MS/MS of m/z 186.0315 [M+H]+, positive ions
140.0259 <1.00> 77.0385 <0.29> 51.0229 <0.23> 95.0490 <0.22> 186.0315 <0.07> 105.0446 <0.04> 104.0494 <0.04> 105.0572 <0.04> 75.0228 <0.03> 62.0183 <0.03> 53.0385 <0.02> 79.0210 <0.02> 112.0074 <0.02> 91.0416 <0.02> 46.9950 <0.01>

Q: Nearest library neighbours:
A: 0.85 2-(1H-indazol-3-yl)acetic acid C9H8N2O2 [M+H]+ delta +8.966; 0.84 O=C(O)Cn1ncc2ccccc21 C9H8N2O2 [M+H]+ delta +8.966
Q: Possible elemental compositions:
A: C7H8NO3P (+0.2 ppm), C8H8ClNO2 (-0.7 ppm), C6H4FN3O3 (+3.0 ppm), C4H6F3N3S (+4.2 ppm); 5 CHNOPSFCl formulas within 5 ppm
Q: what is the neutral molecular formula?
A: C8H8ClNO2
Q: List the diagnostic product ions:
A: 77.0385 = phenyl
Q: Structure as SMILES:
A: N(CC(=O)O)c1ccccc1Cl
Q: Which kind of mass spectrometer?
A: Orbitrap ID-X, MSn scans merged into one pseudo-MS2
Q: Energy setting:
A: merged NCE 15/20/40/60
